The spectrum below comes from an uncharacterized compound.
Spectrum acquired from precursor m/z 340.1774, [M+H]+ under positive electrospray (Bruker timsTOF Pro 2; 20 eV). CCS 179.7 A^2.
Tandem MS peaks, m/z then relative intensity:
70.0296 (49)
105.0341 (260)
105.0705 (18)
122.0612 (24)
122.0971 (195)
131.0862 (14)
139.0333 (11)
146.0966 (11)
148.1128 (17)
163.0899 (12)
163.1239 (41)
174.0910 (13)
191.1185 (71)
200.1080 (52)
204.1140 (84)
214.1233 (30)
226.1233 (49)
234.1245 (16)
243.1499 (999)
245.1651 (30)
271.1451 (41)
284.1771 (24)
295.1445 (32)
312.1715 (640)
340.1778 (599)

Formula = C18H21N5O2
Smiles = C1N(C(=O)c2ccccc2)CCC12CCN(C(=O)c1c[nH]nn1)CC2
